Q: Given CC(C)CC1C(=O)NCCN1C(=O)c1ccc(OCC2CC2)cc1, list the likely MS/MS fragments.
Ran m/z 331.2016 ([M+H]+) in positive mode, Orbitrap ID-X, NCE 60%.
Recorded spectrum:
<peaks>
55.0541 / 0.12 "C4H7+"
111.0439 / 0.03
121.0282 / 1.00 "C7H5O2+"
164.0705 / 0.47 "C9H10NO2+"
</peaks>
